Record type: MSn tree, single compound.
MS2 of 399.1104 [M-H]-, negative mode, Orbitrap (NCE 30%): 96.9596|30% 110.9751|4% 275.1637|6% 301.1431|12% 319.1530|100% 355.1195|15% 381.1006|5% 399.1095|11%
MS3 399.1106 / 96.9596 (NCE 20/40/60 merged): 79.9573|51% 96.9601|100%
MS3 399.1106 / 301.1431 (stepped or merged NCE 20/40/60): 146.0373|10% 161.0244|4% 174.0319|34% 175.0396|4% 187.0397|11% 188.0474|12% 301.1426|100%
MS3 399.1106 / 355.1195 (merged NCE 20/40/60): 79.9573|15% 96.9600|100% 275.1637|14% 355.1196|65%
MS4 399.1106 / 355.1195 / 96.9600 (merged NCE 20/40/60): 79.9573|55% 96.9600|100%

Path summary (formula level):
C18H23O8S-, minus C18H22O4 gives HO4S-
C18H23O8S-, minus H2O4S gives C18H21O4-
C18H23O8S-, minus CO2 gives C17H23O6S-, minus C17H22O2 gives HO4S-
{"formula": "C18H24O8S", "class": "Organic acids and derivatives > Organic sulfuric acids and derivatives", "smiles": "CC1CCCC(O)CCCC=Cc2cc(OS(=O)(=O)O)cc(O)c2C(=O)O1"}
